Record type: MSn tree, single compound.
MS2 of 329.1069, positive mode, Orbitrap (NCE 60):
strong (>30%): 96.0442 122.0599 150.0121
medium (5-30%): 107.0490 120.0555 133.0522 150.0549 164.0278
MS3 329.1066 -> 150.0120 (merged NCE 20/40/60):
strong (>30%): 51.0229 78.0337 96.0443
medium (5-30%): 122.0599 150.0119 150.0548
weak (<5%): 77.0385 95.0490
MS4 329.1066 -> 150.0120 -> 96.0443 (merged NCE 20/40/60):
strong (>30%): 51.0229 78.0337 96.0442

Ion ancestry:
C16H17N4O2S+ -(C10H13NO2)-> C6H4N3S+
Question: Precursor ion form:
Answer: [M+H]+
Question: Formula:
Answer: C16H16N4O2S
Question: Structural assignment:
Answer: CCOc1ccc(NC(=O)CSc2nnc3ccccn23)cc1
